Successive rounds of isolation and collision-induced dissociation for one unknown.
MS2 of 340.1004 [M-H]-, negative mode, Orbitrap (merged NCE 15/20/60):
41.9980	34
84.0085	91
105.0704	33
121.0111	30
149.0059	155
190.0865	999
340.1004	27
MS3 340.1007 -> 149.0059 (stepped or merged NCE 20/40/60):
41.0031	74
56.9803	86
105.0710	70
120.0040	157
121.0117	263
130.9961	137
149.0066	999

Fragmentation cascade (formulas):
C19H18NO3S- -(C11H13NO2)-> C8H5OS-
Predicted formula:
C19H19NO3S
What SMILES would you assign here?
Cc1ccc(C(=O)NCC(O)c2cc(-c3ccco3)cs2)c(C)c1
